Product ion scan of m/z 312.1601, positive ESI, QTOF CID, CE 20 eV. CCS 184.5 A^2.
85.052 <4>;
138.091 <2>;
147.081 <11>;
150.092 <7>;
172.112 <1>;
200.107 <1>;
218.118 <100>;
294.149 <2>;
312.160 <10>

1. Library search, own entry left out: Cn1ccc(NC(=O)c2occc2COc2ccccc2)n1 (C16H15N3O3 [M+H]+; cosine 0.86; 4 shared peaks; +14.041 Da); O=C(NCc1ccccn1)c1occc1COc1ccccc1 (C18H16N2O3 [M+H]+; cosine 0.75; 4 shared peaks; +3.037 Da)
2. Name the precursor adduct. [M+H]+
3. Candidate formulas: C12H21N7OS (0.0 ppm), C11H23ClFN5O2 (+1.3 ppm), C19H21NO3 (+2.2 ppm); 28 CHNOPSFCl formulas within 10 ppm
4. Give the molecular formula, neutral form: C19H21NO3
5. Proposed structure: O=C(COc1ccc2c(c1)CCC2)NCCOc1ccccc1
